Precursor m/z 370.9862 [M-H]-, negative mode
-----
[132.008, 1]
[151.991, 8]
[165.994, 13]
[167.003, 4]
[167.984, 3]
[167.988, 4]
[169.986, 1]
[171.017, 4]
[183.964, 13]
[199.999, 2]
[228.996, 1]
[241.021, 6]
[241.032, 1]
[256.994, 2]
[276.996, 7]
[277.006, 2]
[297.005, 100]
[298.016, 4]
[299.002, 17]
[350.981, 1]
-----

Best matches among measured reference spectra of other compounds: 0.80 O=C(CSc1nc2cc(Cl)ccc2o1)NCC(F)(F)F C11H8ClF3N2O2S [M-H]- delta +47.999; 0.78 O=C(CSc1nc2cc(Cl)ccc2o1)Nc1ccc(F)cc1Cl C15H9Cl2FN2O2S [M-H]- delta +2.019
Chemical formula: C15H8ClF3N2O2S
Structure, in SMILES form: O=C(CSc1nc2cc(Cl)ccc2o1)Nc1ccc(F)c(F)c1F
Instrument: Bruker timsTOF Pro 2
Energy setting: 20/40/60 eV combined
CCS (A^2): 174.4
